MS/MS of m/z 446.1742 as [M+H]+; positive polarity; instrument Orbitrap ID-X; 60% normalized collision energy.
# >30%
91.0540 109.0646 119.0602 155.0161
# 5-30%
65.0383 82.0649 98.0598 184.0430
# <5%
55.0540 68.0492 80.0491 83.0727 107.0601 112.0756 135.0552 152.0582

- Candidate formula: C22H27N3O5S
- Assign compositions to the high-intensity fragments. 155.0161 C7H7O2S+; 119.0602 C7H7N2+; 91.0540 C7H7+
- Give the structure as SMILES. c1cc(S(=O)(=O)N2CCC(C(=O)Nc3ccc(NC(=O)OCC)cc3)CC2)ccc1C
